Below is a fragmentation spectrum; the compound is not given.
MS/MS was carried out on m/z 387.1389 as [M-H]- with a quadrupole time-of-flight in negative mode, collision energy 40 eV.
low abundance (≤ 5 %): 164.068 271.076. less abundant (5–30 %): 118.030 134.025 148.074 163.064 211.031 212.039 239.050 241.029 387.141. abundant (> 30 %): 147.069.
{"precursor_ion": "C20H23N2O4S-", "formula": "C20H24N2O4S", "groups": "amide, alcohol, sulfonamide, benzene ring", "name": "N-{4-[(2,3-dihydro-1H-inden-1-yl)(2-hydroxyethyl)sulfamoyl]phenyl}propanamide", "smiles": "CCC(=O)Nc1ccc(S(=O)(=O)N(CCO)C2CCc3ccccc32)cc1"}
